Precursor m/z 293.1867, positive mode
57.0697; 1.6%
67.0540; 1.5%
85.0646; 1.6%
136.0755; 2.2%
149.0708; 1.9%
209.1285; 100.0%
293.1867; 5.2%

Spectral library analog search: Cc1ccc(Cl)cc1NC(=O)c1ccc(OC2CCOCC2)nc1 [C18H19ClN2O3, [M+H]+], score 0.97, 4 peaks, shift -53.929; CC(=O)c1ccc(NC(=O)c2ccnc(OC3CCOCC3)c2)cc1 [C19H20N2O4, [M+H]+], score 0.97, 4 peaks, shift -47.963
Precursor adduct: [M+H]+
Possible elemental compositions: C13H25FN2O4 (-1.4 ppm), C16H24N2O3 (+2.5 ppm), C14H29O4P (-3.2 ppm), C14H26F2N2S (+3.2 ppm), C15H29ClO3 (-3.8 ppm); 6 CHNOPSFCl formulas within 5 ppm
From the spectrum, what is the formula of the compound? C16H24N2O3
Exercise: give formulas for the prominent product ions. 209.1285 C11H17N2O2+
Interpret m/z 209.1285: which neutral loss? C5H8O
Assigned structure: CC(C)(C)C(=O)NCc1ccnc(OC2CCOCC2)c1
Instrument: Orbitrap ID-X
Energy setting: 20% (normalized)
